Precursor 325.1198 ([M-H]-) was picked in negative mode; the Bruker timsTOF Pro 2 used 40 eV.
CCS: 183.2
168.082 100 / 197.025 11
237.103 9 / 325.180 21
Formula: C18H18N2O4
Fragments: 237.103 C15H13N2O-, 168.082 C12H10N-
Smiles: Cc1nc(-c2ccccc2)ccc1C(=O)N1CCOC(C(=O)O)C1
